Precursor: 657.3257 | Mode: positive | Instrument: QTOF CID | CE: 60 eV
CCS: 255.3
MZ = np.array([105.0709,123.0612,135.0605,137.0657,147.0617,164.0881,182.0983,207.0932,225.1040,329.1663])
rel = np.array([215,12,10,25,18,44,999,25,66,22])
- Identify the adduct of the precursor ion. [2M+H]+
- Give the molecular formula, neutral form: C19H21FN2O2
- Total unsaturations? 10
- 2D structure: c1cc(C2CN(C(=O)NC(C)c3ccccc3)CCO2)ccc1F
